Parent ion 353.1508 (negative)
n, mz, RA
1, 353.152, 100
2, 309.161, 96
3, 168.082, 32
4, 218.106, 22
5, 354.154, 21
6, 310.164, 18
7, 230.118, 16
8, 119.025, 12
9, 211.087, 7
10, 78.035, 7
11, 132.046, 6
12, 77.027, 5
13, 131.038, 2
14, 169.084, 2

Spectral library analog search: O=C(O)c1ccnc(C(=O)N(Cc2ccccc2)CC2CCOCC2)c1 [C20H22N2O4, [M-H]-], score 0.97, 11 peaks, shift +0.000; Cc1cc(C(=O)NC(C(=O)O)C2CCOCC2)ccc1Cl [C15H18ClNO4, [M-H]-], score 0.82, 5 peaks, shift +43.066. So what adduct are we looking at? [M-H]-. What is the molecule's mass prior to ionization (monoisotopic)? 354.1580. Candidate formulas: C20H22N2O4 (+0.3 ppm), C12H23F5N2O4 (+0.8 ppm), C14H27ClN2O6 (+6.5 ppm); 66 CHNOPSFCl formulas within 10 ppm. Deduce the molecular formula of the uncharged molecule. C20H22N2O4. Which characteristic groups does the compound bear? carboxylic acid; amide; benzene ring; pyridine. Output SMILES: O=C(O)c1cc(C(=O)N(Cc2ccccc2)CC2CCOCC2)ccn1. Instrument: Bruker timsTOF Pro 2. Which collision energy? stepped 20/40/60 eV. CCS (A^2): 192.4.
